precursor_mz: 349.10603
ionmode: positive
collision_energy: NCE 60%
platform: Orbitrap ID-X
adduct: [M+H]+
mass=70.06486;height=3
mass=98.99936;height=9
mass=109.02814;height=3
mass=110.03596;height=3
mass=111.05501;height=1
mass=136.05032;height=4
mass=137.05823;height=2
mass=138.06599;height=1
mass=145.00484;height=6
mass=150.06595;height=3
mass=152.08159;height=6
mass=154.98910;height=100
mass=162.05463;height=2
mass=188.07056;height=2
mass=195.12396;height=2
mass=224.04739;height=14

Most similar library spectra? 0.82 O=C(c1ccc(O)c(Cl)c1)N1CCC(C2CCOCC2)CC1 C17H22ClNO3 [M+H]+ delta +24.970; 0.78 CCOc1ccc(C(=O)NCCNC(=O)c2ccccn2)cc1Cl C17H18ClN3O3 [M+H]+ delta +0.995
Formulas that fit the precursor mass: C16H17ClN4O3 (-0.5 ppm), C11H22FO9P (+0.6 ppm), C13H18ClFN4O4 (-3.8 ppm); 53 CHNOPSFCl formulas within 5 ppm
Top-ranked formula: C16H17ClN4O3
Can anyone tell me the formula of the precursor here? C16H18ClN4O3+
Q: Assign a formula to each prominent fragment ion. 224.04739 C11H11ClNO2+; 154.98910 C7H4ClO2+; 152.08159 C7H10N3O+; 150.06595 C7H8N3O+; 136.05032 C6H6N3O+; 98.99936 C5H4Cl+
Assign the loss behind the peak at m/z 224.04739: C5H7N3O
Any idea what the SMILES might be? COc1cc(N2CCN(C(=O)c3cc(O)ccc3Cl)CC2)ncn1
